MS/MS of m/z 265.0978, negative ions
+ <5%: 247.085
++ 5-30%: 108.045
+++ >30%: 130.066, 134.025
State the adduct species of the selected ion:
[M-H]-
Formula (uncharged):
C16H14N2O2
Can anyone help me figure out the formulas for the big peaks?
134.025 C7H4NO2-, 130.066 C9H8N-, 108.045 C6H6NO-
What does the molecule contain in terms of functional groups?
amide, phenol, benzene ring, indole
Canonical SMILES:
Cc1[nH]c2ccccc2c1C(=O)Nc1ccccc1O
Which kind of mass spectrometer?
Bruker timsTOF Pro 2
CE:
20 eV
CCS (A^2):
160.2
